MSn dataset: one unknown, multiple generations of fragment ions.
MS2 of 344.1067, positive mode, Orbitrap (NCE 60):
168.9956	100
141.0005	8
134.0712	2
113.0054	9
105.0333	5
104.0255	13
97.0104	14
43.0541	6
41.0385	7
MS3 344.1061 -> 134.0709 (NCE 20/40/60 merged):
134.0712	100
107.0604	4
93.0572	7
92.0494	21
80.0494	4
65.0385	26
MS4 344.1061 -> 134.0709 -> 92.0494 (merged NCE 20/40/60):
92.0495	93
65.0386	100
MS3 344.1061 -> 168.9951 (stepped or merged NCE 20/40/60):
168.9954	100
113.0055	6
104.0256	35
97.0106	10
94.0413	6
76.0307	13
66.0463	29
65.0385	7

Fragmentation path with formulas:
C17H18N3O3S+ -(C10H10O3S)-> C7H8N3+ -(CH2N2)-> C6H6N+
C17H18N3O3S+ -(C10H13N3)-> C7H5O3S+
Q: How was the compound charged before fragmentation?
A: [M+H]+
Q: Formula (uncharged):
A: C17H17N3O3S
Q: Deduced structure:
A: CCCS(=O)(=O)c1ccccc1C(=O)Nc1nc2ccccc2[nH]1
